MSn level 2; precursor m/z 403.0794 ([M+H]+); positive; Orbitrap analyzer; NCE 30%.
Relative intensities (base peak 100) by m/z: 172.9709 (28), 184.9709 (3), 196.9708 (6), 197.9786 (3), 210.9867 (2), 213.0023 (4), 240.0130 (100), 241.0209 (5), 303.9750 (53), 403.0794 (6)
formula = C15H23BrN4O2S
smiles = CC1CCN(S(=O)(=O)N2CCN(c3ccc(Br)cn3)CC2)CC1
